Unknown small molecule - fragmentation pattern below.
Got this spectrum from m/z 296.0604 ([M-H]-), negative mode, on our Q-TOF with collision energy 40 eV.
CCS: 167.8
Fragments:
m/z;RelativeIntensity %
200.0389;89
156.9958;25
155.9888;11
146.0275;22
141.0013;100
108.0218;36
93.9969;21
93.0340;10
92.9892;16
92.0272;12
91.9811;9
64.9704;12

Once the [M-H]- adduct is accounted for, M = 296.0604 + 1.0073 = 297.0677 Da.
Mass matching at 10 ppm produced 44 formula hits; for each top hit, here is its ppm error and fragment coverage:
C10H16FNO6S -1.9 ppm, 100%
C13H15NO5S +2.0 ppm, 100%
C11H17F2NO2S2 +2.7 ppm, 100%
C8H16ClN5O3S +4.8 ppm, 100%
C11H12FN5O2S -6.4 ppm, 100%
Candidate C13H15NO5S preferred (+2.0 ppm, RDBE 7); candidates such as C10H16FNO6S achieve the same coverage only with more heteroatom kinds.
Sub-formulas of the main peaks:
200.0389 C8H10NO3S-, loss of C5H4O2
156.9958 C6H5O3S-, loss of C7H9NO2
146.0275 C5H8NO2S-, loss of C8H6O3
141.0013 C6H5O2S-, loss of C7H9NO3
108.0218 C6H4O2-, loss of C7H10NO3S
Answer: C13H15NO5S, CC#CCN(C)S(=O)(=O)c1ccc(C(=O)O)cc1OC
